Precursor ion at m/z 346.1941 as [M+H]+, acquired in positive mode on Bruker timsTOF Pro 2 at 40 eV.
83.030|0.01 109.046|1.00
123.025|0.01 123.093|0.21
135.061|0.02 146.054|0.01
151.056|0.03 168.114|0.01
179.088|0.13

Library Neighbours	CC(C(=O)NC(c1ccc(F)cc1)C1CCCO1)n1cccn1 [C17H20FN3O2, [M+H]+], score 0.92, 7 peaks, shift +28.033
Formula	C19H24FN3O2
Smiles	C1COC(C(NC(=O)C(C)n2nc(C)cc2C)c2ccc(F)cc2)C1
